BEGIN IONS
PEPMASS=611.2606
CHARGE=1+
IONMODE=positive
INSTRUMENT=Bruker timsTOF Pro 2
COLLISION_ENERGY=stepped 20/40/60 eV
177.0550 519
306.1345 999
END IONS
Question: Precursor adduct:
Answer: [2M+H]+
Question: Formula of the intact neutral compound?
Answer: C16H19NO5
Question: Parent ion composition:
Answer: C32H39N2O10+
Question: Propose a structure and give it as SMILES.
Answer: CC1(C(=O)O)CCN(C(=O)c2ccc3c(c2)OCCCO3)C1
